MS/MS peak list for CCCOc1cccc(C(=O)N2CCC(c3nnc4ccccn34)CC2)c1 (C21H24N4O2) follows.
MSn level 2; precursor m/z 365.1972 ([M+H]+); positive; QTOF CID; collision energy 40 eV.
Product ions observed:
tall (30-100%): 163.0759. medium (5-30%): 93.0339,121.0288,135.0808.
Ion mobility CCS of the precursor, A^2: 193.9
